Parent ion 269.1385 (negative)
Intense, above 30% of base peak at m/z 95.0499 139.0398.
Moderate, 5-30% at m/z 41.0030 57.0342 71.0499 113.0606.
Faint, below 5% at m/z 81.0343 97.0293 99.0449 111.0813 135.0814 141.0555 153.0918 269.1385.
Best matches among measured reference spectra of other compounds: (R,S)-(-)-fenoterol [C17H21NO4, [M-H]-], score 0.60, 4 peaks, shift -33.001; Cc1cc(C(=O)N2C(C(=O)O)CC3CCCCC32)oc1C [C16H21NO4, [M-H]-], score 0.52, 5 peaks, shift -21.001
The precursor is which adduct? [M-H]-
Deduce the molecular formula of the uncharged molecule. C14H22O5
Which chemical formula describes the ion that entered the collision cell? C14H21O5-
RDB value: 4
Any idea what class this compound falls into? Pyrans / Pyranones and derivatives
Groups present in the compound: alcohol
Connectivity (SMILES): Cc1c(O)cc(CC(O)C(C)C(O)C(C)C)oc1=O
MS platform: Orbitrap ID-X
Which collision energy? NCE 30
